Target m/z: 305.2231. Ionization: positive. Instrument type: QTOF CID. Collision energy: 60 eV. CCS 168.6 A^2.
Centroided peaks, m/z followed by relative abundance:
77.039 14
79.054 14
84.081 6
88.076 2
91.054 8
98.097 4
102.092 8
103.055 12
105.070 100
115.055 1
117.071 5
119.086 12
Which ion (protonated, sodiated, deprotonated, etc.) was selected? [M+H]+. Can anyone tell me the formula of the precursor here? C18H29N2O2+. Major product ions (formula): 105.070 C8H9+, 79.054 C6H7+, 77.039 C6H5+. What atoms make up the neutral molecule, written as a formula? C18H28N2O2. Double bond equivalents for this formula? 6. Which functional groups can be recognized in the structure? amide; alcohol; tertiary amine; benzene ring; piperazine. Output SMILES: Cc1ccc(CCC(=O)N2CC(C)N(CCO)C(C)C2)cc1. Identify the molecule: 1-[(3R,5S)-4-(2-hydroxyethyl)-3,5-dimethylpiperazin-1-yl]-3-(4-methylphenyl)propan-1-one.
